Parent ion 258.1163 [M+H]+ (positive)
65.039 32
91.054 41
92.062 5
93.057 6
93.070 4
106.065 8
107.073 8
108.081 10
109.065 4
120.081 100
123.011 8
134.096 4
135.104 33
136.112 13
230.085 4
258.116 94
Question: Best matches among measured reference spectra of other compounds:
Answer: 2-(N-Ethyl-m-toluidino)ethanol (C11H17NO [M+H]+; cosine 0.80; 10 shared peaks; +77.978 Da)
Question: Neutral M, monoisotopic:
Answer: 257.1086
Question: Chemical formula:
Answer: C12H19NO3S
Question: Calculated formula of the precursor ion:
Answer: C12H20NO3S+
Question: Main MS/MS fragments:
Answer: 135.104 C9H13N+, 120.081 C8H10N+, 91.054 C7H7+
Question: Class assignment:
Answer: Benzene and substituted derivatives / Toluenes
Question: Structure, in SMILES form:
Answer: CCN(CCCS(=O)(=O)O)c1cccc(C)c1
Question: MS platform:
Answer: Orbitrap ID-X, MSn scans merged into one pseudo-MS2
Question: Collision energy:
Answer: NCE 20/40/45/60 merged
